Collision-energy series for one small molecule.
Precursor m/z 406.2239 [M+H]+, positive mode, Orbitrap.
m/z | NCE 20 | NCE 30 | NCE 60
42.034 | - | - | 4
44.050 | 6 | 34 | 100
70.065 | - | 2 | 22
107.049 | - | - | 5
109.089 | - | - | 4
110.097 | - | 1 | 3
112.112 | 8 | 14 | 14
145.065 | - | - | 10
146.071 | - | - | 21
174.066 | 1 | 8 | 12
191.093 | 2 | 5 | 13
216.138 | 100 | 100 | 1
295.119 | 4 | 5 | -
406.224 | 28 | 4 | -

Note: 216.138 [C14H18NO+] is the top peak at low CE, replaced by 44.050 [C2H6N+] once the energy is high.
Fragment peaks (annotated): 216.138 C14H18NO+; 191.093 C9H11N4O+; 174.066 C9H8N3O+; 146.071 C8H8N3+; 112.112 C7H14N+; 70.065 C4H8N+; 44.050 C2H6N+
Top-ranked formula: C23H27N5O2
Compound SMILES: Cc1cc(C(=O)NC2CC3(CCN(C)CC3)Oc3ccccc32)c2c(C)[nH]nc2n1
